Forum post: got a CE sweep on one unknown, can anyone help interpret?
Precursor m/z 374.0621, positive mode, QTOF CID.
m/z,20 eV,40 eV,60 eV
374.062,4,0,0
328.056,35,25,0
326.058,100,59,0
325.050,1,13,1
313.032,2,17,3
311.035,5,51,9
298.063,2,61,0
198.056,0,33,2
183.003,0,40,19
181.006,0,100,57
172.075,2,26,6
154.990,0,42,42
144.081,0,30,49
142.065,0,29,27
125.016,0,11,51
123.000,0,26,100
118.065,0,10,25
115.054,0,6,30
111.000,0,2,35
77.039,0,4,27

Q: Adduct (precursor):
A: [M+H]+
Q: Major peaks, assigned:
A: 326.058 C18H13ClNO3+, 325.050 C18H12ClNO3+, 311.035 C17H10ClNO3+, 298.063 C17H13ClNO2+, 181.006 C9H6ClO2+, 125.016 C7H6Cl+, 118.065 C8H8N+, 77.039 C6H5+
Q: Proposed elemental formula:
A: C19H16ClNO3S
Q: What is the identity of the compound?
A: 6-chloro-N-{2-methyl-3-[(methylsulfanyl)methyl]phenyl}-4-oxo-4H-chromene-2-carboxamide
Q: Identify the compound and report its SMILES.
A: CSCc1cccc(NC(=O)c2cc(=O)c3cc(Cl)ccc3o2)c1C
